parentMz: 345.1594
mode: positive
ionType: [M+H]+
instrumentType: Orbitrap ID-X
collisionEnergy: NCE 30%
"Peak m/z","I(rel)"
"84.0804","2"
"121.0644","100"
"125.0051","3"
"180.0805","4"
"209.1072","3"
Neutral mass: 344.1525. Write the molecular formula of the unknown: C22H20N2O2. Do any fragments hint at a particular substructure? 121.0644 = methoxybenzyl. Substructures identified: lactam; methoxy; primary amine; benzene ring. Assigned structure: c1cccc2c1C(N)C(=O)N(Cc1ccc(OC)cc1)c1ccccc1-2.
